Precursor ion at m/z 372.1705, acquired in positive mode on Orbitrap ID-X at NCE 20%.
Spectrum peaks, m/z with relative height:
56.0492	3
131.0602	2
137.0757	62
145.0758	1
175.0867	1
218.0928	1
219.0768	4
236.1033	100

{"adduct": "[M+H]+", "formula": "C20H22FN3O3", "groups": "alcohol; secondary amine; benzene ring; aryl fluoride", "smiles": "CC(C)(NCC(O)Cn1c(-c2ccccc2)noc1=O)c1cccc(F)c1"}
